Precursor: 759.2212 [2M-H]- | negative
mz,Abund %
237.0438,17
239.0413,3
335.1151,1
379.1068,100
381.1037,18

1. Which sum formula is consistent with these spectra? C18H21ClN2O5
2. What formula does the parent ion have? C36H41Cl2N4O10-
3. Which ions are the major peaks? 379.1068 C18H20ClN2O5-; 237.0438 C11H10ClN2O2-
4. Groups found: carboxylic acid; amide; lactam; benzene ring; aryl chloride
5. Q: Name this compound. 2-{4-[4-chloro-3-(2-oxopyrrolidin-1-yl)benzamido]oxan-4-yl}acetic acid
6. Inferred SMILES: O=C(O)CC1(NC(=O)c2ccc(Cl)c(N3CCCC3=O)c2)CCOCC1
7. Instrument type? Bruker timsTOF Pro 2
8. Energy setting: stepped 20/40/60 eV
9. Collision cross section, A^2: 255.9
